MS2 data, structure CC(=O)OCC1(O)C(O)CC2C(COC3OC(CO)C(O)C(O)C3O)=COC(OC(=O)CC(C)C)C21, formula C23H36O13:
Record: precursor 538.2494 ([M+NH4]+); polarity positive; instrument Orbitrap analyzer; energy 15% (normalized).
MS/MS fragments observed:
95.0492 48 C6H7O+
161.0597 97 C10H9O2+
179.0705 522 C10H11O3+
221.0811 49 C12H13O4+
238.1074 24
239.0915 999 C12H15O5+
256.1179 82
257.1020 40 C12H17O6+
323.1130 27 C16H19O7+
401.1440 58 C18H25O10+
